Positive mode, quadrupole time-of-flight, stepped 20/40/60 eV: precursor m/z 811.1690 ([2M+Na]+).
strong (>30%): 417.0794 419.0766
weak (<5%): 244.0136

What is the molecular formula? C19H17ClF2N2O3
Connectivity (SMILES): c1(N2CCCC2=O)cc(Cl)ccc1C(=O)NCc1ccccc1OC(F)F
Known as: 4-chloro-N-{[2-(difluoromethoxy)phenyl]methyl}-2-(2-oxopyrrolidin-1-yl)benzamide
